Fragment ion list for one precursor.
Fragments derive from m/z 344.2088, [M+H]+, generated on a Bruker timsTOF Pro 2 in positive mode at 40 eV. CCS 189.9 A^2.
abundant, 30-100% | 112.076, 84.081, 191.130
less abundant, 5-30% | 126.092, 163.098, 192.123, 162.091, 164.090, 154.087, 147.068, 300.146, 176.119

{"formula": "C18H25N5O2", "smiles": "CCN(CC)c1ccc(-c2noc(C3CCCN(C(C)=O)C3)n2)cn1"}
